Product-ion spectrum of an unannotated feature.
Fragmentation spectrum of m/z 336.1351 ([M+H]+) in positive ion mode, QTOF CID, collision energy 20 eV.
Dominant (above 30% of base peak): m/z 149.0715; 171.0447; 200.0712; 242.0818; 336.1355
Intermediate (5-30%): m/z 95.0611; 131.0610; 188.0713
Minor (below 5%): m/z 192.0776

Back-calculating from [M+H]+, 336.1351 - 1.0073 yields a neutral mass of 335.1278 Da.
10 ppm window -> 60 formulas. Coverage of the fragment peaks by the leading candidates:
C16H18FN3O4 -0.9 ppm, 100%
C10H19FN7O3P +2.2 ppm, 100%
C19H17N3O3 +2.5 ppm, 100%
C9H15F2N9O3 +3.7 ppm, 100%
Rather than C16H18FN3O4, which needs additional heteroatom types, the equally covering C19H17N3O3 is selected (+2.5 ppm, RDBE 13).
Here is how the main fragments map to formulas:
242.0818 C14H12NO3+, loss of C5H6N2
200.0712 C12H10NO2+, loss of C7H8N2O
171.0447 C11H7O2+, loss of C8H11N3O
149.0715 C8H9N2O+, loss of C11H9NO2
95.0611 C5H7N2+, loss of C14H11NO3
Match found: C19H17N3O3 / O=C(CCNC(=O)c1occc1-c1ccccc1)Nc1ccccn1
